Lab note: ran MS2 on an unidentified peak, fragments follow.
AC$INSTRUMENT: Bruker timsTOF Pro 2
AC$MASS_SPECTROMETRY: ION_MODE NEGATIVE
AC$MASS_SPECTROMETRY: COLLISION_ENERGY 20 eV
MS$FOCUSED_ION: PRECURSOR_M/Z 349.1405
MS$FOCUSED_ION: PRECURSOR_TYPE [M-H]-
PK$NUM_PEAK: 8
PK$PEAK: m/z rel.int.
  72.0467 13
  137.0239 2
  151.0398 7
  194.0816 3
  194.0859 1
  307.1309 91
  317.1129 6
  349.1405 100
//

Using [M-H]-, the arithmetic 349.1405 + 1.0073 gives 350.1478 Da for M.
Accurate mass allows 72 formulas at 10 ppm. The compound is C17H22N2O6 (0.0 ppm, 8 rings plus double bonds).
Top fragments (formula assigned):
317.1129 C16H17N2O5-, loss of methanol (CH4O)
307.1309 C15H19N2O5-, loss of ketene (C2H2O)
151.0398 C8H7O3-, loss of C9H14N2O3
72.0467 C3H6NO-, loss of C14H15NO5
For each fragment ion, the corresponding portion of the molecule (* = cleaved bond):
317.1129 *c1ccccc1C(=O)N1CCOC(CN(CC(=O)O)C(C)=O)C1
307.1309 *N(CC(=O)O)CC1CN(C(=O)c2ccccc2OC)CCO1
ID: COc1ccccc1C(=O)N1CCOC(CN(CC(=O)O)C(C)=O)C1  FORMULA: C17H22N2O6
